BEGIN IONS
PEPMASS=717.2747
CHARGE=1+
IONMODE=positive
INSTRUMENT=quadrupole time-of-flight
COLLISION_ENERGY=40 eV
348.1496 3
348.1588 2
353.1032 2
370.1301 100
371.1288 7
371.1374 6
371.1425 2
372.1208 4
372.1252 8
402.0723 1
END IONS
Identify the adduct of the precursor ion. [2M+Na]+
Formula: C16H21N5O2S
